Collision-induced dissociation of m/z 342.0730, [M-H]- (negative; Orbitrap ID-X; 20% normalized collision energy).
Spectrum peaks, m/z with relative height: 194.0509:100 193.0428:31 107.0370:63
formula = C17H17N3OS2
smiles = c1cc(OCc2nc3ccccc3s2)ccc1NC(=S)NCC
